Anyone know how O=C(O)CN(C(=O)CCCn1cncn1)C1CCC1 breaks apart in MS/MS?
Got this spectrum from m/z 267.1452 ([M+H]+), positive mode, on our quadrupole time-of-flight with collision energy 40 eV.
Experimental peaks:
```
* 98.0607[100] (C5H8NO+)
* 110.0725[3] (C5H8N3+)
* 111.0811[12] (C7H11O+)
* 138.0666[4] (C6H8N3O+)
* 144.0663[66] (C6H10NO3+)
* 198.1134[21] (C10H16NO3+)
```
Ion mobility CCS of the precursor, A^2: 155.5
